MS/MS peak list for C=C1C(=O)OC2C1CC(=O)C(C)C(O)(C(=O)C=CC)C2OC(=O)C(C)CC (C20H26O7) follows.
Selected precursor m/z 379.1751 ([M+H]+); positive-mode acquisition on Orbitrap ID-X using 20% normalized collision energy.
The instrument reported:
379.1782	4
295.1178	4	C15H19O6+
277.1073	10	C15H17O5+
259.0963	12	C15H15O4+
231.1014	9	C14H15O3+
221.0814	4	C12H13O4+
217.0858	3	C13H13O3+
213.0913	3	C14H13O2+
85.0644	20	C5H9O+
69.0332	9	C4H5O+
57.0696	100	C4H9+
